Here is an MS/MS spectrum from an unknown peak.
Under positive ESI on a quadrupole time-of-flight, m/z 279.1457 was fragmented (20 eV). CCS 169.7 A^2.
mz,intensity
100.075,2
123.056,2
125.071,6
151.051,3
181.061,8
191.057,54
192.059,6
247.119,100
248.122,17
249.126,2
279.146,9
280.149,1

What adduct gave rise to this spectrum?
[M+H]+
Fragmentation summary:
247.119 C12H15N4O2+, 191.057 C8H7N4O2+, 125.071 C6H9N2O+
What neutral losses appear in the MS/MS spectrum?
CH4O (methanol) to 247.119
What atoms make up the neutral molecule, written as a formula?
C13H18N4O3
Calculate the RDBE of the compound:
7
Which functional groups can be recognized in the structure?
methoxy
What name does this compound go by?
2-(2-methoxyethyl)-6-[3-(2-methylpropyl)-1,2,4-oxadiazol-5-yl]-2,3-dihydropyridazin-3-one
Propose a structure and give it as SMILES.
COCCn1nc(-c2nc(CC(C)C)no2)ccc1=O
